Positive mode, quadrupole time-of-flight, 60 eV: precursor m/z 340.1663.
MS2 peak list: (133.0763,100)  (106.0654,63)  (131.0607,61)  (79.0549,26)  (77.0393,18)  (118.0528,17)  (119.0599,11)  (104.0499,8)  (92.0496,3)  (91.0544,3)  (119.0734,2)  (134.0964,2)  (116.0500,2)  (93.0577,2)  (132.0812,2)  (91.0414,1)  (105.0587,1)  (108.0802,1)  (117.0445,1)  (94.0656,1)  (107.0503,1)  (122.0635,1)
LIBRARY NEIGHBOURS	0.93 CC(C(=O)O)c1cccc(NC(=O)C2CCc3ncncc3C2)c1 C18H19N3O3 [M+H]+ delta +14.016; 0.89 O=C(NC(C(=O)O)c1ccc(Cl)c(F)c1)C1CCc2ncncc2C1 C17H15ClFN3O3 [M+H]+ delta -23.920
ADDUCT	[M+H]+
FORMULA	C19H21N3O3
FRAGMENTS	133.0763 C8H9N2+, 131.0607 C8H7N2+, 106.0654 C7H8N+
SMILES	CC(Cc1ccc(NC(=O)C2CCc3ncncc3C2)cc1)C(=O)O
NAME	2-methyl-3-[4-(5,6,7,8-tetrahydroquinazoline-6-amido)phenyl]propanoic acid
